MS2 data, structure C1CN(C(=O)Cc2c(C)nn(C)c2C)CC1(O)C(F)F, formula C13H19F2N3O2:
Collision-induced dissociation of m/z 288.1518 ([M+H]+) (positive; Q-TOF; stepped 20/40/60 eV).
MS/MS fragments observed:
mass/charge	abundance	annotation
82.066	74	C5H8N+
109.076	25	C6H9N2+
123.092	942	C7H11N2+
138.073	24	C5H10F2NO+
151.087	68	C8H11N2O+
288.152	999	C13H20F2N3O2+
Collision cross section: 169.3
